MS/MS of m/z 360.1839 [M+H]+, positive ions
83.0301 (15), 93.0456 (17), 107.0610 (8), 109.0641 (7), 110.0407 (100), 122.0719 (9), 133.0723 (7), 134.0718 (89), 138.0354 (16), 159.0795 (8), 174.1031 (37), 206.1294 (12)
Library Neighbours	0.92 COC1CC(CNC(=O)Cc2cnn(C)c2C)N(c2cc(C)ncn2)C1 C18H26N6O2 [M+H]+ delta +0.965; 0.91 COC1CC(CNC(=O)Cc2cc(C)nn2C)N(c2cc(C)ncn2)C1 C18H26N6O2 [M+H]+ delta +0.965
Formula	C18H22FN5O2
Precursor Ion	C18H23FN5O2+
Fragments	174.1031 C10H12N3+; 138.0354 C7H5FNO+; 134.0718 C7H8N3+; 110.0407 C6H5FN+
Smiles	COC1CC(CNC(=O)Cc2ncccc2F)N(c2cc(C)ncn2)C1
Instrument	Bruker timsTOF Pro 2
Collision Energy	60 eV
Ccs	185.1
